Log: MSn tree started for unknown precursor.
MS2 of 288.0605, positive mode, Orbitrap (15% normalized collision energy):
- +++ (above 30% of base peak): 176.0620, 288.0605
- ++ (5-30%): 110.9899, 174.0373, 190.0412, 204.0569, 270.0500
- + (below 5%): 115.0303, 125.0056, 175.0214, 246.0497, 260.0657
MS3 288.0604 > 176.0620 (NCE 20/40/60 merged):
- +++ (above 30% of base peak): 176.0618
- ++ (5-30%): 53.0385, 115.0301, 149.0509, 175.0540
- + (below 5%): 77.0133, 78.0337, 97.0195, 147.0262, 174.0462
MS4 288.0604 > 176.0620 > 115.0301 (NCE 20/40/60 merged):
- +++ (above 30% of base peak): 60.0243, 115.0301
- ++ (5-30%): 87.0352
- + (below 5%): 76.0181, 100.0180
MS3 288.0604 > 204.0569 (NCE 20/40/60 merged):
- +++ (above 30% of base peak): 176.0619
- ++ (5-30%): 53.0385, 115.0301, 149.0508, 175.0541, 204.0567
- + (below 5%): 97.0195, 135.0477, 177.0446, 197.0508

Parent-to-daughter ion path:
C14H11FN3OS+ -(C5H4OS)-> C9H7FN3+
C14H11FN3OS+ -(C4H4S)-> C10H7FN3O+
- Which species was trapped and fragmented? [M+H-H2O]+
- Based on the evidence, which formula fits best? C14H12FN3O2S
- Which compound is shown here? 2-[(5-fluoropyrimidin-2-yl)amino]-1-[5-(thiophen-2-yl)furan-2-yl]ethan-1-ol
- Give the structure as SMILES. c1nc(NCC(O)c2ccc(-c3cccs3)o2)ncc1F
